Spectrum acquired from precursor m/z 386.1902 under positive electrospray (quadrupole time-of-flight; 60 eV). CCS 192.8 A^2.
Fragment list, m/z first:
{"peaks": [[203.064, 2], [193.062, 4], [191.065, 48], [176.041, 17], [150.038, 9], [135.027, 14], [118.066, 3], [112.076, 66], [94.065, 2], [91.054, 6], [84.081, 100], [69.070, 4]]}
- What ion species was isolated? [M+H]+
- Calculate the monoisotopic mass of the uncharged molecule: 385.1824
- Parent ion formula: C21H28N3O2S+
- Interpreted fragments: 191.065 C10H11N2S+; 176.041 C9H8N2S+; 112.076 C6H10NO+; 84.081 C5H10N+; 69.070 C5H9+
- Deduce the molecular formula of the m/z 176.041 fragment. C9H8N2S+
- Which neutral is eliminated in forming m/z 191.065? C11H17NO2
- Signature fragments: 84.081 = tetrahydropyridinium (piperidine type)
- Which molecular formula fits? C21H27N3O2S
- rdbe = 10
- Predicted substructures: amide; benzene ring; piperidine; thiazole
- What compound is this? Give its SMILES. C1CC(C(=O)N(C)c2ncc(-c3ccccc3)s2)CN(C(=O)C(C)CC)C1
